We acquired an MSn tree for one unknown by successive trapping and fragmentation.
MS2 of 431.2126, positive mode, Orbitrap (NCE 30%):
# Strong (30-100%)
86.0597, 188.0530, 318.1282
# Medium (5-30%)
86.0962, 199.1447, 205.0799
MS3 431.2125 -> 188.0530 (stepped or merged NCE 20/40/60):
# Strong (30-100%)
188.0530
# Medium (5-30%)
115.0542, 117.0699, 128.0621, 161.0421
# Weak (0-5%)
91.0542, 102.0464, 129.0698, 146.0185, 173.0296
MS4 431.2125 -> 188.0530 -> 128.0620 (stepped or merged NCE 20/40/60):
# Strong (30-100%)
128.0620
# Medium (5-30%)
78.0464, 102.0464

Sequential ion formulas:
C22H31N4O3S+ -(C11H21N3O3)-> C11H10NS+
ADDUCT: [M+H]+
FORMULA: C22H30N4O3S
SMILES: Cc1ncsc1-c1ccc(CNC(=O)C2CC(O)CN2C(=O)C(N)C(C)(C)C)cc1
